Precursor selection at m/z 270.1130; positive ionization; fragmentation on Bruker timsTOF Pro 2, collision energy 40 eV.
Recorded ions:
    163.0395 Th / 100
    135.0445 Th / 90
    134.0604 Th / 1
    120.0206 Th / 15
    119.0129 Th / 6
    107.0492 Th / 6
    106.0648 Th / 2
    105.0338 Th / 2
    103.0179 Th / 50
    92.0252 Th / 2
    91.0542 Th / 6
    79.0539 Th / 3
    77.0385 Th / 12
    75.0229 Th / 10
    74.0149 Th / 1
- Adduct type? [M+H]+
- Molecular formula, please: C16H15NO3
- Which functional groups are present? ester; amide; methoxy; benzene ring
- Predicted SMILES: c1cc(C(=O)Nc2ccccc2C)ccc1C(=O)OC
